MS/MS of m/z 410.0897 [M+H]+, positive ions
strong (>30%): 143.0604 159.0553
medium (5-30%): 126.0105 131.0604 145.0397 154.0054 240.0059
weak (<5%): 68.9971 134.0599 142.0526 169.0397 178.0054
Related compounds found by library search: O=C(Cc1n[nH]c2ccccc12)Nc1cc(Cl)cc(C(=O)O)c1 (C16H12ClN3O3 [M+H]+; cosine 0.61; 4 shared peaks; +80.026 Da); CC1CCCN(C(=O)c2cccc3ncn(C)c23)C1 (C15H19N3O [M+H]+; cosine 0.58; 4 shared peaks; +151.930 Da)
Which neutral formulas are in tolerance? C19H12FN5O5 (+0.4 ppm), C21H16ClN3O4 (-1.2 ppm), C15H17ClN7O3P (+1.3 ppm), C14H12F5N5O4 (+3.6 ppm); 101 CHNOPSFCl formulas within 5 ppm
Formula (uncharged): C21H16ClN3O4
Ring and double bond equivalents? 15
Proposed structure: CCOC(=O)c1c(Nc2ccccc2Cl)oc(C=C2C=Nc3ncccc32)c1O
What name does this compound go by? Cdc7-IN-1
MS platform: Orbitrap ID-X
CE: 60% (normalized)
